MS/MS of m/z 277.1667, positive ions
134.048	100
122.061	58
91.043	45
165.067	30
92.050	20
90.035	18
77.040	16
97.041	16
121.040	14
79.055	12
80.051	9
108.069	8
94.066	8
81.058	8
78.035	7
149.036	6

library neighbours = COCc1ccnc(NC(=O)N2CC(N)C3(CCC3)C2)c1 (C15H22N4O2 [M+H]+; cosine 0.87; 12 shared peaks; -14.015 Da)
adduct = [M+H]+
formula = C14H20N4O2
smiles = COCc1ccnc(NC(=O)N2CC3CCC3(N)C2)c1
instrument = Bruker timsTOF Pro 2
collision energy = 60 eV
ccs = 169.3
